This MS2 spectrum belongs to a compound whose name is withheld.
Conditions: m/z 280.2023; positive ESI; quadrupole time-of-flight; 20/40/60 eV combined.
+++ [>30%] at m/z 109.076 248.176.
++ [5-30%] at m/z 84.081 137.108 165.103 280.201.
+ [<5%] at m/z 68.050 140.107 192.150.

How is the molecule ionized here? [M+H]+. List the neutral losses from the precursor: CH4O (methanol) to 248.176. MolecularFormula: C15H25N3O2. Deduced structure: COC1(CNC(=O)C(C)Cc2c(C)n[nH]c2C)CCC1.
